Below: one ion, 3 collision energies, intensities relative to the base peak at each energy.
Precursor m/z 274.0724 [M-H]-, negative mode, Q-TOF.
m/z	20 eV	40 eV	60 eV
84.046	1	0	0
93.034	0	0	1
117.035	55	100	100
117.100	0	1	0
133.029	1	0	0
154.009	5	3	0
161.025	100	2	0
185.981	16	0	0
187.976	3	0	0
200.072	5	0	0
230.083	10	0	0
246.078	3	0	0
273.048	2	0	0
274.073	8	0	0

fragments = 117.035 C8H5O-
formula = C14H13NO5
name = 4-(1-benzofuran-3-carbonyl)morpholine-3-carboxylic acid
smiles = C1CN(C(=O)c2coc3ccccc23)C(C(=O)O)CO1
